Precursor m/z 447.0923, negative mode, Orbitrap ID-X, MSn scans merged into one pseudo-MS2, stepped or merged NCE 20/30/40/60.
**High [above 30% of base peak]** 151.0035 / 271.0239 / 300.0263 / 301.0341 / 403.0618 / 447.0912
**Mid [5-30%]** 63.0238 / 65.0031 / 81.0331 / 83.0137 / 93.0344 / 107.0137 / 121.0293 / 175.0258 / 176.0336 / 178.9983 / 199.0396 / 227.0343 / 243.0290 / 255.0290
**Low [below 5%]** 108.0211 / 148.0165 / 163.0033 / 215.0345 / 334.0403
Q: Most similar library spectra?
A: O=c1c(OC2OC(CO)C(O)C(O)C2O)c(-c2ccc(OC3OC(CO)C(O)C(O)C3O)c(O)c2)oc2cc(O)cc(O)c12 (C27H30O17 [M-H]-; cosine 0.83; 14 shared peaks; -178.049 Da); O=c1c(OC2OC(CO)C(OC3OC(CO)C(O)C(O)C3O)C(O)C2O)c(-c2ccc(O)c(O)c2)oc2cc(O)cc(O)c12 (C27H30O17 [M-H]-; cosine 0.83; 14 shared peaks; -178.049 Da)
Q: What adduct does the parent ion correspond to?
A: [M-H]-
Q: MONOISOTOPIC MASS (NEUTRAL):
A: 448.1006
Q: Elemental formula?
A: C21H20O11
Q: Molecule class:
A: Flavonoids / Flavonoid glycosides
Q: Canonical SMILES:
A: CC1OC(Oc2c(-c3ccc(O)c(O)c3)oc3cc(O)cc(O)c3c2=O)C(O)C(O)C1O
Q: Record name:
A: quercitrin
Q: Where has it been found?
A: Hypericum perforatum, Malus pumila, Malus domestica, Hypericum maculatum and others
